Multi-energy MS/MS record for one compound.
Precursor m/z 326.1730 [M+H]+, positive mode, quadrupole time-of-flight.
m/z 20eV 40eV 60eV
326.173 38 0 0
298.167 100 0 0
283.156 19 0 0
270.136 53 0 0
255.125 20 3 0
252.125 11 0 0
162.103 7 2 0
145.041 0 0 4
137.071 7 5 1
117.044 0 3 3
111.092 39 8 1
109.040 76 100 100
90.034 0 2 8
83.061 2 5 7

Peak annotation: 111.092 C6H11N2+; 109.040 C5H5N2O+. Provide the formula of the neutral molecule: C16H19N7O. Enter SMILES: CCn1nc(C)cc1C(=O)Nc1cccc(-c2nnnn2CC)c1.
